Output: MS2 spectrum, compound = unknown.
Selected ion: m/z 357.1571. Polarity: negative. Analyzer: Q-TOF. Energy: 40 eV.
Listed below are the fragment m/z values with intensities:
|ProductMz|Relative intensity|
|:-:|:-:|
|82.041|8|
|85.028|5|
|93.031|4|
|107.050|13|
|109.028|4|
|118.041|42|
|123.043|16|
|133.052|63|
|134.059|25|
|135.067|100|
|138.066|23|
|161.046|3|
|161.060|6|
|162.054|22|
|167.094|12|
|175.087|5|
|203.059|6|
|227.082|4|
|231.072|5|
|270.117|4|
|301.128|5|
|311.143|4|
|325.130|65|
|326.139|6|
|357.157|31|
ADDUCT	[M-H]-
FORMULA	C18H22N4O4
SMILES	COC1CN(C(=O)C(C)(C)c2ccc3c(c2)OCO3)CC1c1c[nH]nn1
NAME	2-(1,3-dioxaindan-5-yl)-1-[(3S,4S)-3-methoxy-4-(1H-1,2,3-triazol-4-yl)pyrrolidin-1-yl]-2-methylpropan-1-one
